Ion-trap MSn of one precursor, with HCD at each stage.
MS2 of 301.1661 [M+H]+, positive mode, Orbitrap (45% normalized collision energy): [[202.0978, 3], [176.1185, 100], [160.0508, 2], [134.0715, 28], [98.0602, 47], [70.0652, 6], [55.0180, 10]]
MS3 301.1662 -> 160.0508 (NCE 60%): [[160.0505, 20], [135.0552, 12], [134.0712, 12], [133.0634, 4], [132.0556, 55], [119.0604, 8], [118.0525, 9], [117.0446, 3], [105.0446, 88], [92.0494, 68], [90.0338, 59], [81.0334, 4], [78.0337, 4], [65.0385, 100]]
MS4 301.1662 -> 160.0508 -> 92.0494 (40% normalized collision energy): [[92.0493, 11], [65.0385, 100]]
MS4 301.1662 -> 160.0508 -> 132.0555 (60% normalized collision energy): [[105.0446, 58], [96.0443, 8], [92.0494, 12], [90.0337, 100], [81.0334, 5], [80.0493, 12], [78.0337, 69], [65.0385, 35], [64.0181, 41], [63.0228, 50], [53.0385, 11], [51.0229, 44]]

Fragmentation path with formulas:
C16H21N4O2+ -(C8H15NO)-> C8H6N3O+ -(C2N2O)-> C6H6N+
C16H21N4O2+ -(C8H15NO)-> C8H6N3O+ -(CO)-> C7H6N3+
formula	C16H20N4O2
smiles	CCCn1c(NC(=O)C2CCCC(=O)N2)nc2ccccc21
